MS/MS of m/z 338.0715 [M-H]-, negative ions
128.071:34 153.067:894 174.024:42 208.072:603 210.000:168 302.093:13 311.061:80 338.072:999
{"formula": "C15H15ClFN3O3", "fragments": "311.061 C14H13ClFN2O3-; 208.072 C9H10N3O3-; 153.067 C7H9N2O2-", "smiles": "O=C(NCc1nnc(C2CCCOC2)o1)c1ccc(F)cc1Cl", "name": "2-chloro-4-fluoro-N-{[5-(oxan-3-yl)-1,3,4-oxadiazol-2-yl]methyl}benzamide", "instrument": "Bruker timsTOF Pro 2", "collision_energy": "20 eV", "ccs": "180.7"}
